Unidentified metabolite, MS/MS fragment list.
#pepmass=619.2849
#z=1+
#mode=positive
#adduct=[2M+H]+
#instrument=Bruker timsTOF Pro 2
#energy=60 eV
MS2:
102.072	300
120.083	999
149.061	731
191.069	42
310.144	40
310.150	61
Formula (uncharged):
C16H20FNO4
Molecular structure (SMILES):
O=C(CCc1ccc2c(c1)OCCO2)N1CC(F)CC1CO
